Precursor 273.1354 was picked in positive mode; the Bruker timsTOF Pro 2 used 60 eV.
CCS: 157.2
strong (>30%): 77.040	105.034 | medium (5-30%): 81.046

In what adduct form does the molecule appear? [M+H]+
Exact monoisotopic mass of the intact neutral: 272.1273
Which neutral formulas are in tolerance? C8H22Cl2N6 (-0.6 ppm), C11H17FN4O3 (-1.3 ppm), C14H16N4O2 (+2.9 ppm), C6H21ClN8S (-6.3 ppm), C9H16F4N4O (+7.7 ppm); 19 CHNOPSFCl formulas within 10 ppm
Formula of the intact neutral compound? C14H16N4O2
Output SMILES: O=C(Cn1cccn1)NCCNC(=O)c1ccccc1
Which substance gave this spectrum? N-[2-(phenylformamido)ethyl]-2-(1H-pyrazol-1-yl)acetamide
